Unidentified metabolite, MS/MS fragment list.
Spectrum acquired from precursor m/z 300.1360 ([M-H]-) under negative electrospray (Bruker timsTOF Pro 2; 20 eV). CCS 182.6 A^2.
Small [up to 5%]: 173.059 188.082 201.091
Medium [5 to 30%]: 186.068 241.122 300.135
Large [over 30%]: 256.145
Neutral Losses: CO2 (carbon dioxide) to 256.145
Formula: C16H19N3O3
Smiles: COc1ccc2nc(N3CC(C)C(C(=O)O)C3)c(C)nc2c1
